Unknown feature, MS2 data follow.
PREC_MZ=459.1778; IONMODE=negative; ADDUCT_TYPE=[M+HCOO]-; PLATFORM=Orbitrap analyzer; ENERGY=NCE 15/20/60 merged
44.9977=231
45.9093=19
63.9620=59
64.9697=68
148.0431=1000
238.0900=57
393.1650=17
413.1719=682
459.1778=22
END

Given [M+HCOO]-, one obtains M = 459.1778 - 44.9982 = 414.1796 Da.
66 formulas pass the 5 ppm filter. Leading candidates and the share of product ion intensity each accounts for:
C15H26N8O4S -0.4 ppm, 99%
C23H30N2OS2 -0.9 ppm, 99%
C20H28F2N2O3S +1.8 ppm, 99%
C18H30F4N2S2 +2.3 ppm, 99%
C16H27FN8S2 +2.9 ppm, 99%
C20H28F2N2O3S and C15H26N8O4S tie on the fragments. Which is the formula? C20H28F2N2O3S (+1.8 ppm, RDBE 7).
Formulas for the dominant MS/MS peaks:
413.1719 C20H27F2N2O3S-, loss of formic acid from the adduct (CH2O2)
148.0431 C5H10NO2S-, loss of C16H19F2NO3
64.9697 HO2S-, loss of C21H28F2N2O3
63.9620 O2S-, loss of C21H29F2N2O3
Fragment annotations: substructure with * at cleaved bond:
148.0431 *S(=O)(=O)N1CCCCC1
Everything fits Cc1ccc(S(=O)(=O)N2CCCCC2)cc1C(=O)NCC1CCC(F)(F)CC1, a C20H28F2N2O3S molecule.
